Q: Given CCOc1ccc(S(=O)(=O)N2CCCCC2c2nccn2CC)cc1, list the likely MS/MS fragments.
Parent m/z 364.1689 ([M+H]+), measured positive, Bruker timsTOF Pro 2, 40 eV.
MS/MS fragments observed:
Moderate [5–30 %]: m/z 137.060,163.123 [C10H15N2+]
Intense [> 30 %]: m/z 97.077 [C5H9N2+],110.084 [C6H10N2+],121.067,149.108 [C9H13N2+],185.027 [C8H9O3S+],364.170 [C18H26N3O3S+]
CCS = 186.8
